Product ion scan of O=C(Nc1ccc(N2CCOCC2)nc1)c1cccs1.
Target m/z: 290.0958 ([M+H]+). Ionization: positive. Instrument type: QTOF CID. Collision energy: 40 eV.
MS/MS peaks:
BEGIN PEAKS
108.0689=4
110.9906=79
119.0249=6
134.0721=10
135.0556=7
135.0798=12
136.0876=16
137.0718=19
160.0515=9
162.0670=100
178.0983=4
179.1055=4
188.0832=7
203.0282=13
206.0935=12
232.0551=6
244.0550=16
246.0703=56
288.0811=4
290.0967=19
END PEAKS
Ion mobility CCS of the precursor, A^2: 170.2
